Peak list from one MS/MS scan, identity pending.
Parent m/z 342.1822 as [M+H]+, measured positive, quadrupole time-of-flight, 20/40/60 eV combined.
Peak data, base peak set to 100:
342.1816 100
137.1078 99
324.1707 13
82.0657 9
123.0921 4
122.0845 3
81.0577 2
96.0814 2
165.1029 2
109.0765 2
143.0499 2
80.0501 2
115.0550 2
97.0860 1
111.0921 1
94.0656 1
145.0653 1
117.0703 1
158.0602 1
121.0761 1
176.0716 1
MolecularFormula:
C19H23N3O3
In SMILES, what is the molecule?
Cc1nn(C)c(C)c1C(C)C(=O)N1CCc2c(cccc2C(=O)O)C1
